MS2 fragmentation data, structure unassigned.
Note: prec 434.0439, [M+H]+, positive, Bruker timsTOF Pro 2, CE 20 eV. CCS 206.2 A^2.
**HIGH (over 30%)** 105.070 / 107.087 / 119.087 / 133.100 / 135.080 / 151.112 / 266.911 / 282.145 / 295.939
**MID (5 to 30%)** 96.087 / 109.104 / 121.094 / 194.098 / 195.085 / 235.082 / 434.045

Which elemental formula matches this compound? C17H21BrFNO4S
Propose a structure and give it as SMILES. COc1cc(Br)c(F)cc1S(=O)(=O)N1CC2(CCOCC2)C1C1CC1
